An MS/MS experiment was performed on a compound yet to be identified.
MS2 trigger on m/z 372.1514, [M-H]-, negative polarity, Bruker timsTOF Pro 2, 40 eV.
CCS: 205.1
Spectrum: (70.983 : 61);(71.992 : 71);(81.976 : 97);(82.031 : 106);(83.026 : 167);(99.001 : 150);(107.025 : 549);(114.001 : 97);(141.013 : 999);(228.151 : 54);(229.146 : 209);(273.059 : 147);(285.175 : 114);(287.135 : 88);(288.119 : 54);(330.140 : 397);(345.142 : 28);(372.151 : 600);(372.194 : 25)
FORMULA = C18H23N5O2S
GROUPS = amide; tertiary amine; benzene ring; piperazine; thiazole
SMILES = CC(=O)Nc1nc(C(=O)Nc2cccc(CN3CCN(C)CC3)c2)cs1
